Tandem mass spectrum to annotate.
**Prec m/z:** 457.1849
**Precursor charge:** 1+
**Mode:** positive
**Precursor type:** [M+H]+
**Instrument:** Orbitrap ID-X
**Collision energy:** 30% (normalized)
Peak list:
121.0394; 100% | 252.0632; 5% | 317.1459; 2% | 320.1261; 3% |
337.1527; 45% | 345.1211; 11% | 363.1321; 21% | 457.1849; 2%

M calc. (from [M+H]+): 457.1849 - 1.0073 = 456.1776 Da
Of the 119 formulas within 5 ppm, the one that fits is C24H23F3N4O2 (+0.7 ppm, RDBE 14).
Assign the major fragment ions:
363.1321 C19H18F3N2O2+, loss of C5H6N2
345.1211 C19H16F3N2O+, loss of C5H8N2O
337.1527 C18H20F3N2O+, loss of C6H4N2O
252.0632 C13H9F3NO+, loss of C11H15N3O
121.0394 C6H5N2O+, loss of C18H19F3N2O
Parts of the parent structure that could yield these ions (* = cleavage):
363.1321 *C(=O)N1CCC(Cc2cccc(Oc3ccc(C(F)(F)F)cn3)c2)CC1
337.1527 *N1CCC(Cc2cccc(Oc3ccc(C(F)(F)F)cn3)c2)CC1
252.0632 *Cc1cccc(Oc2ccc(C(F)(F)F)cn2)c1
121.0394 *C(=O)Nc1cccnc1
What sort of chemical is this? Organoheterocyclic compounds > Piperidines > Benzylpiperidines
Result: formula C24H23F3N4O2, SMILES O=C(Nc1cccnc1)N1CCC(Cc2cccc(Oc3ccc(C(F)(F)F)cn3)c2)CC1
